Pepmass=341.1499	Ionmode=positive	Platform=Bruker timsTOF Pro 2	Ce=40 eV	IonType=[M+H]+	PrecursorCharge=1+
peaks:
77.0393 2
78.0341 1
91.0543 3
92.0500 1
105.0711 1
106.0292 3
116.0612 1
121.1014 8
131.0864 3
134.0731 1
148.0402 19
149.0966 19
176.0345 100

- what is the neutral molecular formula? C19H20N2O4
- Report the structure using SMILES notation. Cc1cc(CCNC(=O)c2ccc3c(c2)OCC(=O)N3)cc(C)c1O
